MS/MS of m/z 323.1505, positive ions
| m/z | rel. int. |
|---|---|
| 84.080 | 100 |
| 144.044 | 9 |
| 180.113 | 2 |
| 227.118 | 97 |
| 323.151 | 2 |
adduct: [M+H]+
formula: C18H18N4O2
diagnostic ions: 84.080 = tetrahydropyridinium (piperidine type)
smiles: O=C(c1c[nH]c2ccccc12)N1CCCC(Oc2cccnn2)C1
instrument: Orbitrap ID-X
collision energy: NCE 15
